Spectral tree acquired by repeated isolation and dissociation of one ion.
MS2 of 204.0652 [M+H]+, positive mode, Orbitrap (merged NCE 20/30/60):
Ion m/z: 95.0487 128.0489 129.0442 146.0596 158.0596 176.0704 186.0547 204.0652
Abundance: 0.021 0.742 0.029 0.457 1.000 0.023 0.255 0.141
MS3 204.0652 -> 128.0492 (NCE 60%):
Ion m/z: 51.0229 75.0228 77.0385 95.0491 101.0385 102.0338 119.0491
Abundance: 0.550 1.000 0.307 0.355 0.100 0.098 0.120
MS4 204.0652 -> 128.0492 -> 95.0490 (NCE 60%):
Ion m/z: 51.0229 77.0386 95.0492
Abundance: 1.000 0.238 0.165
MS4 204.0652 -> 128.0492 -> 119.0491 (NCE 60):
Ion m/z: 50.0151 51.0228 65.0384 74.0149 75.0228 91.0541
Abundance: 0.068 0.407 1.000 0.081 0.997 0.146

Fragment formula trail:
C11H10NO3+ -(C2H4O3)-> C9H6N+
- What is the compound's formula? C11H9NO3
- What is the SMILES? O=C(O)Cn1ccc2ccccc2c1=O
- What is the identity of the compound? 2-(1-OXOISOQUINOLIN-2(1H)-YL)ACETIC ACID
